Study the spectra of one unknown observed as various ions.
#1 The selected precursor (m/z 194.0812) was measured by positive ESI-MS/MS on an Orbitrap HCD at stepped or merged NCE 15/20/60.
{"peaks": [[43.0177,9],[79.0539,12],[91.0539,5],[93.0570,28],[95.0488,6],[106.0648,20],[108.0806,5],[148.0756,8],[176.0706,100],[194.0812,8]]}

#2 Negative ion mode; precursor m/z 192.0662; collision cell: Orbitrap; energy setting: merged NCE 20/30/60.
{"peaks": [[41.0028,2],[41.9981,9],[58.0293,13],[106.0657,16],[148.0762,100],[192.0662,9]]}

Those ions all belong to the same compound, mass 193.0739 from 194.0812 as [M+H]+; 193.0735 from 192.0662 as [M-H]-.
Which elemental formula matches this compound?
C10H11NO3
What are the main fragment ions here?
from the [M-H]- precursor, 148.0762 C9H10NO-; 106.0657 C7H8N-; 58.0293 C2H4NO-; 41.9981 CNO-
Structure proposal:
CC(=O)Nc1ccc(C)c(C(=O)O)c1
Which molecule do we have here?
5-acetamido-2-methylbenzoic acid
